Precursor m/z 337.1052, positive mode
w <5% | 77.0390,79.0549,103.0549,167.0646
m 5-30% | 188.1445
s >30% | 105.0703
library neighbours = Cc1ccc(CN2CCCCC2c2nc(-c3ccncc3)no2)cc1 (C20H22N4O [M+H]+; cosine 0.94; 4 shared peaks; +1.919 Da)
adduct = [M+H]+
neutral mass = 336.0966
formula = C16H20N2O2S2
precursor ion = C16H21N2O2S2+
diagnostic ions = 77.0390 = phenyl
smiles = Cc1ccccc1CS(=O)(=O)N1CCCCC1c1nccs1
name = 1-[(2-methylphenyl)methanesulfonyl]-2-(1,3-thiazol-2-yl)piperidine
instrument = Bruker timsTOF Pro 2
collision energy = 40 eV
ccs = 170.3
